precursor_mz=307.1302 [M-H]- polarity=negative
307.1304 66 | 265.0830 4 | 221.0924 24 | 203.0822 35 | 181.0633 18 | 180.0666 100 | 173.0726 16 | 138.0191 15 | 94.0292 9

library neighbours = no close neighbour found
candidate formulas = C15H20N2O5 (+0.8 ppm), C18H19F3O (-4.3 ppm), C8H18ClFN10 (-4.4 ppm), C10H20F4N2O4 (+5.1 ppm), C15H23ClF2O2 (+6.5 ppm); 32 CHNOPSFCl formulas within 10 ppm
formula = C15H20N2O5
precursor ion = C15H19N2O5-
fragments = 221.0924 C11H13N2O3-, 203.0822 C11H11N2O2-, 181.0633 C8H9N2O3-, 173.0726 C10H9N2O-, 138.0191 C6H4NO3-
smiles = CC(C)Oc1cccnc1C(=O)N1CCOC(CC(=O)O)C1
instrument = Bruker timsTOF Pro 2
collision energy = 20 eV
ccs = 171.7
